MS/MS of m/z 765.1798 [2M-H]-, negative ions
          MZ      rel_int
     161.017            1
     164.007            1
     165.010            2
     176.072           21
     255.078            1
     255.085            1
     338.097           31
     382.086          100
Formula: C19H17N3O4S
Fragments: 338.097 C18H16N3O2S-, 176.072 C10H10NO2-
Rdbe: 13
Smiles: c1(CCC(=O)N2Cc3ccccc3CC2C(=O)O)nc(-c2ccsc2)no1
Instrument: Bruker timsTOF Pro 2
Collision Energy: 40 eV
Ccs: 272.0
